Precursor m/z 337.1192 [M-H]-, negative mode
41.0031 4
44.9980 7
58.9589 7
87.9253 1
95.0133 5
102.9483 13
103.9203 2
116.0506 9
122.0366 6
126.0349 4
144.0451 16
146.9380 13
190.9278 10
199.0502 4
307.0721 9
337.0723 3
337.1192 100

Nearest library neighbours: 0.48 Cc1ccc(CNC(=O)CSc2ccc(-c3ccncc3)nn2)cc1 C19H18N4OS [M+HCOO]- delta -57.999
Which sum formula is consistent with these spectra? C19H18N2O4
Fragment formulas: 307.0721 C17H11N2O4-, 199.0502 C11H7N2O2-, 144.0451 C9H6NO-, 122.0366 C7H6O2-, 116.0506 C8H6N-
Q: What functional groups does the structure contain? amide; methoxy; benzene ring; pyridine; furan
Translate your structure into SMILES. COc1cc(OC)cc(C(=O)NCc2cncc(-c3ccco3)c2)c1
Instrument: Orbitrap ID-X, MSn scans merged into one pseudo-MS2
CE: NCE 20/40/45/60 merged
